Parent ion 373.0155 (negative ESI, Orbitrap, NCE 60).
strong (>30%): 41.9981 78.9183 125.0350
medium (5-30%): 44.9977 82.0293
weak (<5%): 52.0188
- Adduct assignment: [M+HCOO]-
- exact_mass_neutral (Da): 328.0171
- Best-fit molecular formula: C11H13BrN4O3
- Peak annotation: 125.0350 C5H5N2O2-; 82.0293 C4H4NO-; 78.9183 Br-; 52.0188 C3H2N-; 41.9981 CNO-
- Write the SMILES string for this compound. Cn1cc(Br)cc(NC(=O)NC2(C(N)=O)CC2)c1=O
